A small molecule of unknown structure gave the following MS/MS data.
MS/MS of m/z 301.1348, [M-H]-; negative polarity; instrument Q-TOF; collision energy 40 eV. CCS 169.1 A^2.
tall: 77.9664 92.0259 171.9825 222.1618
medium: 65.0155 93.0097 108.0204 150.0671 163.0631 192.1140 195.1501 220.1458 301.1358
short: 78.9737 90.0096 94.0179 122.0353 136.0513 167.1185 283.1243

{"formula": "C12H22N4O3S", "smiles": "CCC(CC)CN(CC)C(=O)c1c[nH]nc1S(N)(=O)=O", "name": "N-ethyl-N-(2-ethylbutyl)-3-sulfamoyl-1H-pyrazole-4-carboxamide"}
